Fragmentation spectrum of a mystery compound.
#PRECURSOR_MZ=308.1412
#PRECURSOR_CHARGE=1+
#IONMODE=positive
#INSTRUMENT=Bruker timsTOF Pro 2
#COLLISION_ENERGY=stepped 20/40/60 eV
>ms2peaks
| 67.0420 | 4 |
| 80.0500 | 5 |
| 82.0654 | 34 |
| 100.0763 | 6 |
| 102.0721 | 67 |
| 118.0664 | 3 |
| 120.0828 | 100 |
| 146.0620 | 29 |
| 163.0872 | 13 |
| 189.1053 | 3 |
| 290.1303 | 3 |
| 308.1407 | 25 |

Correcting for [M+H]+, the parent compound comes out at 308.1412 - 1.0073 = 307.1339 Da.
Formula: C15H18FN3O3, +2.3 ppm, RDBE 8 (one of 31 candidates at 10 ppm).
Diagnostic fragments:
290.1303 C15H17FN3O2+, loss of water (H2O)
163.0872 C6H12FN2O2+, loss of C9H7NO
146.0620 C6H9FNO2+, loss of C9H10N2O
120.0828 C5H11FNO+, loss of C10H8N2O2
102.0721 C5H9FN+, loss of C10H10N2O3
100.0763 C5H10NO+, loss of C10H9FN2O2
82.0654 C5H8N+, loss of C10H11FN2O3
67.0420 C4H5N+, loss of C11H14FN2O3
Substructure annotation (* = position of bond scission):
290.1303 *CC1CC(F)CN1C(=O)NCCOc1ccc(C#N)cc1
163.0872 *NC(=O)N1CC(F)CC1CO
146.0620 *C(=O)N1CC(F)CC1CO
120.0828 *N1CC(F)CC1CO
Annotated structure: N-[2-(4-cyanophenoxy)ethyl]-4-fluoro-2-(hydroxymethyl)pyrrolidine-1-carboxamide (C15H18FN3O3), N#Cc1ccc(OCCNC(=O)N2CC(F)CC2CO)cc1
